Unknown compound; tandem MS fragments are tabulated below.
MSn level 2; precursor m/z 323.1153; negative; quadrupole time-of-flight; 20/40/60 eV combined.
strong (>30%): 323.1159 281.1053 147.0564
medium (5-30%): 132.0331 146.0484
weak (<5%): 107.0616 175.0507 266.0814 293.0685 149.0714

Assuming [M-H]-, subtracting the adduct gives 323.1153 + 1.0073 = 324.1226 Da for the neutral.
Neutral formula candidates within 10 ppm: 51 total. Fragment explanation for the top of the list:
C17H16N4O3 +1.0 ppm, 100%
C10H16N10OS -1.1 ppm, 100%
C12H17ClN8O +3.7 ppm, 100%
Coverage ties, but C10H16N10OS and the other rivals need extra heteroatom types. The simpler C17H16N4O3 is right (+1.0 ppm; RDBE 12).
Main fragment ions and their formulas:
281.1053 C15H13N4O2-, loss of ketene (C2H2O)
147.0564 C8H7N2O-, loss of C9H8N2O2
146.0484 C8H6N2O-, loss of C9H9N2O2
132.0331 C7H4N2O-, loss of C10H11N2O2
107.0616 C6H7N2-, loss of C11H8N2O3
Fragmentation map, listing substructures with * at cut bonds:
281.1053 *Nc1cccc(NC(=O)c2ccc3c(c2)[nH]c(=O)n3C)c1
147.0564 *c1ccc2c(c1)[nH]c(=O)n2C
146.0484 *c1ccc2c(c1)[nH]c(=O)n2C
132.0331 *c1ccc2c(c1)[nH]c(=O)n2*
ID: c1ccc(NC(C)=O)cc1NC(=O)c1ccc2c(c1)[nH]c(=O)n2C  FORMULA: C17H16N4O3
